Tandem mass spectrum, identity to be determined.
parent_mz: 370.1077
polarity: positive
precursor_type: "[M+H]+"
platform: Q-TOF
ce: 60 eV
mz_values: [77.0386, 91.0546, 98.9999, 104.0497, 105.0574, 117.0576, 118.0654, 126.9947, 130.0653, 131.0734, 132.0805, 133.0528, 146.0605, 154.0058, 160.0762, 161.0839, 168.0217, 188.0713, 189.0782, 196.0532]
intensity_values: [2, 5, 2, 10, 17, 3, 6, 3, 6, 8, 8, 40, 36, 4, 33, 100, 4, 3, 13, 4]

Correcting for [M+H]+, the parent compound comes out at 370.1077 - 1.0073 = 369.1004 Da.
There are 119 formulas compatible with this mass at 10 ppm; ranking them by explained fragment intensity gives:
C10H14F3N7O5 -1.2 ppm, 100%
C17H21Cl2N3O2 -1.8 ppm, 100%
C18H16ClN5O2 +3.2 ppm, 100%
Candidates C18H16ClN5O2 and C10H14F3N7O5 explain the spectrum equally; C18H16ClN5O2 is correct (+3.2 ppm, RDBE 13).
Fragment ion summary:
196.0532 C10H11ClNO+, loss of C8H6N4O
168.0217 C8H7ClNO+, loss of C10H10N4O
160.0762 C10H10NO+, loss of C8H7ClN4O
154.0058 C7H5ClNO+, loss of C11H12N4O
146.0605 C9H8NO+, loss of C9H9ClN4O
118.0654 C8H8N+, loss of C10H9ClN4O2
105.0574 C7H7N+, loss of C11H10ClN4O2
104.0497 C7H6N+, loss of C11H11ClN4O2
91.0546 C7H7+, loss of C11H10ClN5O2
We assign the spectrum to 1-(6-chloro-3,4-dihydro-2H-1,4-benzoxazin-4-yl)-2-(5-phenyl-2H-1,2,3,4-tetrazol-2-yl)propan-1-one, formula C18H16ClN5O2, SMILES C(=O)(C(C)n1nnc(-c2ccccc2)n1)N1CCOc2ccc(Cl)cc21.
